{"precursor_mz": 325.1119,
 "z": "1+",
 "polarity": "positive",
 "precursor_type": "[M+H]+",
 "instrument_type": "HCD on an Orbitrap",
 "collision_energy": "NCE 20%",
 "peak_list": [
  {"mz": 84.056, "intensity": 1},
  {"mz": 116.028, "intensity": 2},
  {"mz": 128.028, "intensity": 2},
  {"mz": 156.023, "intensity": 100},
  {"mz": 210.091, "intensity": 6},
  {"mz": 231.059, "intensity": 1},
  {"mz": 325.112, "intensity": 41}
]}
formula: C17H16N4OS
smiles: Cn1cnnc1SCC(=O)N(c1ccccc1)c1ccccc1
